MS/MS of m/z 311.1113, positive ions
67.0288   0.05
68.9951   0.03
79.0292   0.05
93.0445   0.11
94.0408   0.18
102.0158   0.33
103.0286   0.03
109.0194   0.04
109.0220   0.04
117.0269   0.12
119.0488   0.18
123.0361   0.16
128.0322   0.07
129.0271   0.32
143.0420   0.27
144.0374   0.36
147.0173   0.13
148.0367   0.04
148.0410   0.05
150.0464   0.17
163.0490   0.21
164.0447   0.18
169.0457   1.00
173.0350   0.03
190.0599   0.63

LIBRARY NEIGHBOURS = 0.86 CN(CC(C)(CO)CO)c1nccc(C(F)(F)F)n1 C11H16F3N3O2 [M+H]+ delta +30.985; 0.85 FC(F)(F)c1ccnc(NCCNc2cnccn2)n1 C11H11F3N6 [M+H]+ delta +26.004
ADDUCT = [M+H]+
FORMULA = C14H13F3N4O
FRAGMENTS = 190.0599 C7H7F3N3+; 164.0447 C5H5F3N3+; 150.0464 C7H5FN3+; 147.0173 C5H2F3N2+; 119.0488 C8H7O+
GROUPS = amide, benzene ring, pyrimidine, trifluoromethyl
SMILES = CC(Nc1nccc(C(F)(F)F)n1)C(=O)Nc1ccccc1
INSTRUMENT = Bruker timsTOF Pro 2
COLLISION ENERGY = 60 eV
CCS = 167.6
